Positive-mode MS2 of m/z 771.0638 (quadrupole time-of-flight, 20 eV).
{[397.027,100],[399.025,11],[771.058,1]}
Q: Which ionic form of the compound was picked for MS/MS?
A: [2M+Na]+
Q: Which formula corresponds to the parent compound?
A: C15H13F3N2O2S2
